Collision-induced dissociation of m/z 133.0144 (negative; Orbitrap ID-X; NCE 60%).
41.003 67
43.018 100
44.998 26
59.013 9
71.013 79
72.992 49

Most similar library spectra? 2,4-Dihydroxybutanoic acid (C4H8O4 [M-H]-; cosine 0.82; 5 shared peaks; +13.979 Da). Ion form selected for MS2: [M-H]-. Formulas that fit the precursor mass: C4H6O5 (+1.1 ppm). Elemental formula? C4H6O5. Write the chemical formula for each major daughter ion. 72.992 C2HO3-, 71.013 C3H3O2-, 59.013 C2H3O2-, 44.998 CHO2-, 43.018 C2H3O-, 41.003 C2HO-. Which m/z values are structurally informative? 59.013 = acetate or sugar cross-ring ion. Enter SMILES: O=C(O)CC(O)C(=O)O. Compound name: malic acid. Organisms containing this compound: Vaccinium macrocarpon, Caenorhabditis elegans, Rheum rhabarbarum, Punica granatum, among others.
